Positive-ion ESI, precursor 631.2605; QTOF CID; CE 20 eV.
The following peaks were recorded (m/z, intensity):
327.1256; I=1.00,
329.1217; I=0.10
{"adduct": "[2M+Na]+", "neutral_mass": "304.1358", "formula": "C15H20N4OS", "fragments": "327.1256 C15H20N4NaOS+"}
